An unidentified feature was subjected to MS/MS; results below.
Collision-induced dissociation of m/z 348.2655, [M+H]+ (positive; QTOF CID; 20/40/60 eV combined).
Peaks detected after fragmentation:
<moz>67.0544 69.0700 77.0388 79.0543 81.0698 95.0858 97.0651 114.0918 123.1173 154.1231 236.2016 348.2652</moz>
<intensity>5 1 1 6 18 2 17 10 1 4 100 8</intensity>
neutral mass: 347.2573
precursor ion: C20H34N3O2+
fragments: 236.2016 C15H26NO+, 154.1231 C9H16NO+, 114.0918 C6H12NO+, 97.0651 C6H9O+, 81.0698 C6H9+, 79.0543 C6H7+, 67.0544 C5H7+
formula: C20H33N3O2
rdbe: 6
groups: secondary amine
smiles: CC(C)c1noc(C(NC2CCCC(C3CC3)C2)C2CCOCC2)n1
